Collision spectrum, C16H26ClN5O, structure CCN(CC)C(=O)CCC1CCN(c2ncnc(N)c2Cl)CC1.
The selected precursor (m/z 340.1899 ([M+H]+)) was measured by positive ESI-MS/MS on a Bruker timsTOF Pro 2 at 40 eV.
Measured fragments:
+++, >30% at m/z 157.028 / 267.102.
++, 5-30% at m/z 74.098 / 95.086 / 100.077 / 123.081 / 145.029 / 183.044 / 184.170 / 196.170 / 249.091.
+, <5% at m/z 72.046 / 171.044 / 221.059 / 223.075 / 340.191.
